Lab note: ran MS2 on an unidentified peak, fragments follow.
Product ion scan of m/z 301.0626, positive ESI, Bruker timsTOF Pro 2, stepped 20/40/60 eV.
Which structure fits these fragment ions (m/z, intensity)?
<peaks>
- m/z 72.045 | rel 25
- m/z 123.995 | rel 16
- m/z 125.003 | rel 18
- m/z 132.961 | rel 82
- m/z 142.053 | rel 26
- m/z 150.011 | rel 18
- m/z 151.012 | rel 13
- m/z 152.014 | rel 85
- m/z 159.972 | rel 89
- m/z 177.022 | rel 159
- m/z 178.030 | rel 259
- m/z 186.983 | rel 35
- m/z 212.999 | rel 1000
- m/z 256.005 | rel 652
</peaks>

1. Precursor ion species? [M+H]+
2. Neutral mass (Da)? 300.0545
3. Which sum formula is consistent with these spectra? C12H14Cl2N4O
4. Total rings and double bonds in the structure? 7
5. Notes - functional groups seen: urea, benzene ring, imidazole, aryl chloride
6. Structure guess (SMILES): CC(NC(=O)N(C)C)c1nc2cc(Cl)c(Cl)cc2[nH]1
